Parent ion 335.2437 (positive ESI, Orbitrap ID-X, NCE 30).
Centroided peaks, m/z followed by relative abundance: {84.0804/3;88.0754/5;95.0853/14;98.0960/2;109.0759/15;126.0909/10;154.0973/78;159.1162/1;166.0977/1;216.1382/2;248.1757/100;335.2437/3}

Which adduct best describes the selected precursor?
[M+H]+
Which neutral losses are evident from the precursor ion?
C4H9NO (morpholine) to 248.1757
Provide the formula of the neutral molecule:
C18H30N4O2
Structure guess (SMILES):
Cc1cc(C)n(CC(=O)NCC2(N3CCOCC3)CCCCC2)n1
